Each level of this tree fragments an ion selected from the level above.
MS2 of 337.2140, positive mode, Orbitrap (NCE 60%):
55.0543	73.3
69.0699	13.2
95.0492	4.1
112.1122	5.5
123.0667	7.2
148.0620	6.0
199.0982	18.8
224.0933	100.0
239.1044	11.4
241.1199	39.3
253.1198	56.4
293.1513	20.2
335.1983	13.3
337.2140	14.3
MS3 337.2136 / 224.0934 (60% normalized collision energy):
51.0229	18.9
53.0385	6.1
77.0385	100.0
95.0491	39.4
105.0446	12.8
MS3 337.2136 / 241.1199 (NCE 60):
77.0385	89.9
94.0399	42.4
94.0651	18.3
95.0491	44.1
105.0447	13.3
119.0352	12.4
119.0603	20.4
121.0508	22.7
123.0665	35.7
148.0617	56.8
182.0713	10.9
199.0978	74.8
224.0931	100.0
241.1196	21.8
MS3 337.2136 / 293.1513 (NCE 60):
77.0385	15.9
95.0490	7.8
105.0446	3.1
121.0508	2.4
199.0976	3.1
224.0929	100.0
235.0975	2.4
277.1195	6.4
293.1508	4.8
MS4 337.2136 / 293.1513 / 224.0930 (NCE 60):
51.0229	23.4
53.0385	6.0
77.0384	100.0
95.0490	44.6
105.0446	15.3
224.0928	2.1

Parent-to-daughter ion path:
C19H25N6+, minus C7H15N gives C12H10N5+
C19H25N6+, minus C7H12 gives C12H13N6+
C19H25N6+, minus C3H8 gives C16H17N6+, minus C4H7N gives C12H10N5+
Q: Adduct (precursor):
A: [M+H]+
Q: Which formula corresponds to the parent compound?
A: C19H24N6
Q: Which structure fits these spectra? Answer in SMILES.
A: CC1CC(C)CN(c2nc(Nc3ccccc3)c3cnn(C)c3n2)C1
